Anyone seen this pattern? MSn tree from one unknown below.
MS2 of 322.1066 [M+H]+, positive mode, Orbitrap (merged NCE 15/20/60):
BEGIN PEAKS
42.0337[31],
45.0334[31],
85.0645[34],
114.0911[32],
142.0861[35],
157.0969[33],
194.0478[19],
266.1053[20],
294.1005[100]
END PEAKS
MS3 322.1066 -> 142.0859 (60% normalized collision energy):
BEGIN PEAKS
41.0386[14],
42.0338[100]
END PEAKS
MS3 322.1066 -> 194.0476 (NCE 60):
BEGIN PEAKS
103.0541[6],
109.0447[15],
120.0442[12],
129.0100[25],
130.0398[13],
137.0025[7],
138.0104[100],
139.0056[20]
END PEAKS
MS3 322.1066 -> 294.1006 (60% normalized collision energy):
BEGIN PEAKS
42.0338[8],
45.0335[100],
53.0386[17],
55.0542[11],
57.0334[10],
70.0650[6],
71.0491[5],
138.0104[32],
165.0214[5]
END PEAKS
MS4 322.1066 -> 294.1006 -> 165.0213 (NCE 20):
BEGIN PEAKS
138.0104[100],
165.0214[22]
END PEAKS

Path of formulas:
C14H17ClN5O2+ -(C7H5ClN4)-> C7H12NO2+
C14H17ClN5O2+ -(N2)-> C14H17ClN3O2+
Anyone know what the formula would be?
C14H16ClN5O2
Translate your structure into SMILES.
COC1(C)CN(C(=O)Cn2nnc(-c3ccc(Cl)cc3)n2)C1
